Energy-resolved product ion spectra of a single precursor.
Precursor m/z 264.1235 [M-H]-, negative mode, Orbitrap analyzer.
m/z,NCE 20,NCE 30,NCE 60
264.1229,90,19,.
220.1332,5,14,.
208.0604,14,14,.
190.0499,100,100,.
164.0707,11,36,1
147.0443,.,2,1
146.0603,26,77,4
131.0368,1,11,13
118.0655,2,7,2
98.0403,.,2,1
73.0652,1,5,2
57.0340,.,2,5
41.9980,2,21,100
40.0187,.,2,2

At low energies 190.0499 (C10H8NO3-) dominates the spectrum; 41.9980 (CNO-) does so at high energies.
- Major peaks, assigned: 220.1332 C13H18NO2-, 208.0604 C10H10NO4-, 190.0499 C10H8NO3-, 164.0707 C9H10NO2-, 146.0603 C9H8NO-, 131.0368 C8H5NO-, 41.9980 CNO-
- Elemental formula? C14H19NO4
- Exam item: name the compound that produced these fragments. (S)-3-(1-TERT-BUTOXYCARBONYLAMINO-ETHYL)-BENZOIC ACID
- Annotation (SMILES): CC(NC(=O)OC(C)(C)C)c1cccc(C(=O)O)c1
